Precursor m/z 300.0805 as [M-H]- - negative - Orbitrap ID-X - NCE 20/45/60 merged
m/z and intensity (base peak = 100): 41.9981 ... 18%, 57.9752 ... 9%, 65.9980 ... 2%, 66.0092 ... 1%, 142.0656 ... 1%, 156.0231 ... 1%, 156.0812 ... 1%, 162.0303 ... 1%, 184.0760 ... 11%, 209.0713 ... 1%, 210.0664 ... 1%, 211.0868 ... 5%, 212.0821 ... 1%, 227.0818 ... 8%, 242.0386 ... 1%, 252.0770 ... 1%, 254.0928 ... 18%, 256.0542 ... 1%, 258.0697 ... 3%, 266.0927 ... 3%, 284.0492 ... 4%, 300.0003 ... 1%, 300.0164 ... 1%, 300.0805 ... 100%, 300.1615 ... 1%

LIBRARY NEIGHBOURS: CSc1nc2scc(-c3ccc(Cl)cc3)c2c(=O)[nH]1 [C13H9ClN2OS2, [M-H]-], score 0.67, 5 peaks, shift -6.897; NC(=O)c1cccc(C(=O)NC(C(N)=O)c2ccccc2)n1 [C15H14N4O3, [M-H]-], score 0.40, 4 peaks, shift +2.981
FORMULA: C15H15N3O2S
SMILES: CSc1nc(=O)c2c([nH]1)NC(=O)CC2c1ccc(C)cc1
NAME: 5-(4-methylphenyl)-2-(methylsulfanyl)-3H,4H,5H,6H,7H,8H-pyrido[2,3-d]pyrimidine-4,7-dione
